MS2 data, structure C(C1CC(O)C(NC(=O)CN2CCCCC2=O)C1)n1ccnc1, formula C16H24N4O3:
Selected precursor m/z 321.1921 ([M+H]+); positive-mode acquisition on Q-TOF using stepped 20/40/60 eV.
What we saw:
m/z | intensity | ion
:--- | :--- | :---
69.0448 | 5 | C3H5N2+
84.0807 | 58 | C5H10N+
112.0761 | 73 | C6H10NO+
114.0913 | 2 | C6H12NO+
139.0869 | 3 | C7H11N2O+
140.0711 | 29 | C7H10NO2+
182.1293 | 14 | C9H16N3O+
253.1551 | 5 | C13H21N2O3+
321.1927 | 100 | C16H25N4O3+
CCS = 174.6
